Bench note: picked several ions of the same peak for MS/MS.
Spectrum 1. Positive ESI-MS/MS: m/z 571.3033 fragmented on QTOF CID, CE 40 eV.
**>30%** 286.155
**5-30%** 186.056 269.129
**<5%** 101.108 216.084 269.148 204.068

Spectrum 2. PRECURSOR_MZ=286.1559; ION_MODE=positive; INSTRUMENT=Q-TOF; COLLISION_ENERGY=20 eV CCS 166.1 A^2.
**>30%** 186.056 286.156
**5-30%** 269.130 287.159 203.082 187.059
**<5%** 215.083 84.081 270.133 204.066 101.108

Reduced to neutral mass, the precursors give 285.1480 from 571.3033 as [2M+H]+; 285.1486 from 286.1559 as [M+H]+.
- Molecular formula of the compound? C16H19N3O2
- Product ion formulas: from the [M+H]+ precursor, 269.130 C16H17N2O2+; 215.083 C12H11N2O2+; 203.082 C11H11N2O2+; 186.056 C11H8NO2+; 84.081 C5H10N+
- Candidate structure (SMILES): Cc1c(C(=O)N2CCC(N)CC2)c(O)nc2ccccc12
